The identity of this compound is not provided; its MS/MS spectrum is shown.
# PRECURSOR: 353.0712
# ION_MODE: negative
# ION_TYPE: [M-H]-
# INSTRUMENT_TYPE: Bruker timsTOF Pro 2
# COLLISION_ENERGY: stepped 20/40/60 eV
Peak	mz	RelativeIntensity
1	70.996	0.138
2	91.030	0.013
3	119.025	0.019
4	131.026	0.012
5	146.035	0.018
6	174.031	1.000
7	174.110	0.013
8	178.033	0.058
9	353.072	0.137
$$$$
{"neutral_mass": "354.0787", "precursor_ion": "C17H13N4O3S-", "formula": "C17H14N4O3S", "smiles": "c1(NC(=O)c2sc(-c3ccc(C)o3)nc2C)ccc2[nH]c(=O)[nH]c2c1"}
